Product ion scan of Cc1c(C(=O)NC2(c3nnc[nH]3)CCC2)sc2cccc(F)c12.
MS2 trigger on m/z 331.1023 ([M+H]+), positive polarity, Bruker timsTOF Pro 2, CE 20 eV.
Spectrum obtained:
mz: 122.072 193.012 210.039 331.103
rel_int: 75 100 5 18
ion: [C6H8N3+] [C10H6FOS+] [C10H9FNOS+] [C16H16FN4OS+]
Ion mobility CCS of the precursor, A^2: 177.6
